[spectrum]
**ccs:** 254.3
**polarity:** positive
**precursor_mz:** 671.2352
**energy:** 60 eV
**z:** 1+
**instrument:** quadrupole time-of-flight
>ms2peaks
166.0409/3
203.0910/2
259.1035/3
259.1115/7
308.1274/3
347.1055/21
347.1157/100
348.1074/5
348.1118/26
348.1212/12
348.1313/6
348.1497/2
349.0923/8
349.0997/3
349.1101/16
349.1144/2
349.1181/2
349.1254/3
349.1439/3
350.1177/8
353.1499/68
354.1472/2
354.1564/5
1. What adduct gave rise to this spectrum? [2M+Na]+
2. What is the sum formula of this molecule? C16H21ClN2O3
